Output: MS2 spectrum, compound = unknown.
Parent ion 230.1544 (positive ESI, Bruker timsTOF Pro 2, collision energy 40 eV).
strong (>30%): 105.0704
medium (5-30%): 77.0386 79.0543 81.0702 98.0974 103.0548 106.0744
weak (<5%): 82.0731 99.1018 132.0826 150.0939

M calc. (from [M+H-CH3OH]+): 230.1544 + 31.0189 = 261.1733 Da
Candidate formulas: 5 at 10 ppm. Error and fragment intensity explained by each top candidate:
C16H23NO2 +1.8 ppm, 92%
C13H24FNO3 -2.6 ppm, 28%
C9H20FN7O +7.7 ppm, 86%
Assigning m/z 132.0826 as C9H10N+ works for C16H23NO2; the same peak has no subformula in C9H20FN7O.
Record: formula C16H23NO2; mass accuracy +1.8 ppm; RDBE 6; chosen by fragment support.
Main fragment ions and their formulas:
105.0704 C8H9+, loss of C7H11NO
103.0548 C8H7+, loss of C7H13NO
98.0974 C6H12N+, loss of C9H8O
81.0702 C6H9+, loss of C9H11NO
79.0543 C6H7+, loss of C9H13NO
77.0386 C6H5+, loss of C9H15NO; phenyl
Cleavage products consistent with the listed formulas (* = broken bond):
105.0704 *C(C)c1ccccc1
103.0548 *C(C)c1ccccc1
98.0974 *NC1CCCCC1*
81.0702 *C1CCCCC1*
Conclusion: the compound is COC1CCCCC1NC(=O)C(C)c1ccccc1, formula C16H23NO2.
